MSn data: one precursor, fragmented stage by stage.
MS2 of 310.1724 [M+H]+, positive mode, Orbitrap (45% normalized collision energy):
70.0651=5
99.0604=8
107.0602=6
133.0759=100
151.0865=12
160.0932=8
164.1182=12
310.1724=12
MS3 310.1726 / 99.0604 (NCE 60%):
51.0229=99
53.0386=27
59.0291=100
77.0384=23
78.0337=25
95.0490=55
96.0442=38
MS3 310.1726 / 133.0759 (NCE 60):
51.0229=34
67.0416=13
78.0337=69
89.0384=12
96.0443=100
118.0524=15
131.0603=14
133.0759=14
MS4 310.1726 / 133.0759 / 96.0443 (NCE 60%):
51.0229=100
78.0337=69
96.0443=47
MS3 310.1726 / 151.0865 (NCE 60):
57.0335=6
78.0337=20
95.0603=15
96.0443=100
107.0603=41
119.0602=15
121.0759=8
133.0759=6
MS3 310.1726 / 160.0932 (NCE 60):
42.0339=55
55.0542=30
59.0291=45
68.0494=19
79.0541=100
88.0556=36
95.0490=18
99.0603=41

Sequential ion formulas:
C16H22F2N3O+, minus C10H14FN3O gives C6H8F+
C16H22F2N3O+, minus C8H13F2NO gives C8H9N2+
C16H22F2N3O+, minus C8H11F2N gives C8H11N2O+
C16H22F2N3O+, minus C8H10N2O gives C8H12F2N+
State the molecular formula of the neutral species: C16H21F2N3O
What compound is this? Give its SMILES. C1(N(C)C(=O)C2CCC(F)(F)CC2)CN(c2ccccn2)C1
